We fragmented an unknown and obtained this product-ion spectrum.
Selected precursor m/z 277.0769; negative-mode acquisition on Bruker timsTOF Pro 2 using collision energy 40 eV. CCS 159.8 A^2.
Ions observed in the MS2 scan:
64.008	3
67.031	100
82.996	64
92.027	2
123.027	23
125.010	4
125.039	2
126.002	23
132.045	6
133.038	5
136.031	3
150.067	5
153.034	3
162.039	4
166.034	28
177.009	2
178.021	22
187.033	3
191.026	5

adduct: [M-H]-
formula: C12H14N4O2S
smiles: CC(Cn1cccn1)(NC(=O)c1ccsc1)C(N)=O
